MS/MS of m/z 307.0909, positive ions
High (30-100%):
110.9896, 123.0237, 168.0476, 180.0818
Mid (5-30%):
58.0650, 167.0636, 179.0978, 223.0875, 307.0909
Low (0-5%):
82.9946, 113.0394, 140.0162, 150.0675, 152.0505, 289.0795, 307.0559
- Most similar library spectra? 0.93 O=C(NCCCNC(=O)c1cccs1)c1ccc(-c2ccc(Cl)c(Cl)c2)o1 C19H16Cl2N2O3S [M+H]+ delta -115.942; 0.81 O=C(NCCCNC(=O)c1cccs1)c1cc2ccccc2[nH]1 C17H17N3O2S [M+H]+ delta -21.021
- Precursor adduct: [M+H]+
- Formula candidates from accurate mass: C15H15FN2O2S (-0.7 ppm), C9H14F4N2O5 (-0.9 ppm), C10H10N8O4 (+3.7 ppm); 30 CHNOPSFCl formulas within 5 ppm
- Formula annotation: C15H15FN2O2S
- What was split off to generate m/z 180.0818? C5H5NOS
- Inferred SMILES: O=C(NCCCNC(=O)c1ccccc1F)c1cccs1
- Name: N-(3-{[(2-fluorophenyl)carbonyl]amino}propyl)thiophene-2-carboxamide
- Instrument: Orbitrap ID-X
- CE: stepped or merged NCE 20/30/60
